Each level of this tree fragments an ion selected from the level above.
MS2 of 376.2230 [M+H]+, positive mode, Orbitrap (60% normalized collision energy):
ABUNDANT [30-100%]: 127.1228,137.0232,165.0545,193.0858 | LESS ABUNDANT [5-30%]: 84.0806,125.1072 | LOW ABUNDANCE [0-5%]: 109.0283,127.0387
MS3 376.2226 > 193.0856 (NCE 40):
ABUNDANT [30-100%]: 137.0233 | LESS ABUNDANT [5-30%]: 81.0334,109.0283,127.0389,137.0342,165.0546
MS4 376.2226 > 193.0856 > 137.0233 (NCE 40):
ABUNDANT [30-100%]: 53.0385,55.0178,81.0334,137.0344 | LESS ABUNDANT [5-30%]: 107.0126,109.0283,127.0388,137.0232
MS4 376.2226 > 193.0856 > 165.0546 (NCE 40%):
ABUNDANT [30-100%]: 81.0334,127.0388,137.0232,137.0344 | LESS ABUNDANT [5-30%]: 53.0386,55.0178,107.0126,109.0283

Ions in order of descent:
C20H30N3O4+ -(C9H17N3O)-> C11H13O3+ -(C4H8)-> C7H5O3+
C20H30N3O4+ -(C9H17N3O)-> C11H13O3+ -(C2H4)-> C9H9O3+
1. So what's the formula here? C20H29N3O4
2. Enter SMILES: CCOc1ccc(C(=O)NCC(=O)N2CCN3CCCC3C2)cc1OCC
